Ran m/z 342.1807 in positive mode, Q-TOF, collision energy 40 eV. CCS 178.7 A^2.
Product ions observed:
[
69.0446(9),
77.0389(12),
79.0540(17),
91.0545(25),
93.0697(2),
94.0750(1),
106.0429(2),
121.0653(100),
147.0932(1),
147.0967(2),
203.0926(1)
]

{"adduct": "[M+H-H2O]+", "formula": "C19H25N3O4", "smiles": "COc1cccc(COCC(=O)NC2CC(Cn3cccn3)CC2O)c1"}
